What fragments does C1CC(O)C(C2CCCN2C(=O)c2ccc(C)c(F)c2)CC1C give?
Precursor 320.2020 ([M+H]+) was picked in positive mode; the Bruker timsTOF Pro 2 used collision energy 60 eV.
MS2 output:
mz,intensity,formula
77.040,3,
79.055,2,
83.030,17,
91.055,3,
109.045,100,C7H6F+
137.040,48,C8H6FO+
CCS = 177.8
